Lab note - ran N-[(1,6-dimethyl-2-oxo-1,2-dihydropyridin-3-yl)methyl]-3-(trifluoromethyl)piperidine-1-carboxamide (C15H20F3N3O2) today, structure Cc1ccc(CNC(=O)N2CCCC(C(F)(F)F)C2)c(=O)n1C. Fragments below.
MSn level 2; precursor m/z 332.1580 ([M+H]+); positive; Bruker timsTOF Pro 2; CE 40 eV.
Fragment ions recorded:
tall [> 30 %]:
136.0764
medium [5–30 %]:
154.0845 [C6H11F3N+]
short [≤ 5 %]:
108.0812 [C7H10N+]
CCS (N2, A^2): 171.5
